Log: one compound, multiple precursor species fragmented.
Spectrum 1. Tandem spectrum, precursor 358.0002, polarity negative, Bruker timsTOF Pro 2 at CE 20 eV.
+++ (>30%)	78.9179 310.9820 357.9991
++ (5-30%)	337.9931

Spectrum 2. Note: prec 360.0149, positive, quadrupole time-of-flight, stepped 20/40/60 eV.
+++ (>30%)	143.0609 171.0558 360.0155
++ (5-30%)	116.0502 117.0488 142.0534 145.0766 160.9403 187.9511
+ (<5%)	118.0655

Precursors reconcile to 359.0075 from 358.0002 as [M-H]-, 359.0076 from 360.0149 as [M+H]+.
1. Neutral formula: C16H11BrFN3O
2. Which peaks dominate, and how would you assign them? from the [M+H]+ precursor, 187.9511 C6H4BrFN+; 171.0558 C10H7N2O+; 145.0766 C9H9N2+; 143.0609 C9H7N2+
3. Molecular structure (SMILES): O=C(Nc1ccc(Br)cc1F)c1cccc(-n2cccn2)c1
